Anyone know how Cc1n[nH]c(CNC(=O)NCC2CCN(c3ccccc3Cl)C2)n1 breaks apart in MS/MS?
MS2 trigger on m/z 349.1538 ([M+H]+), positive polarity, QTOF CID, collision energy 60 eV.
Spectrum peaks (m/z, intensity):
- > 30 %: 192.058 140.027 138.011 96.056
- 5–30 %: 194.075 179.050 166.042 158.097 156.081 152.026 144.082 130.065 113.083 111.000 84.056 77.040
CCS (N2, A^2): 179.7
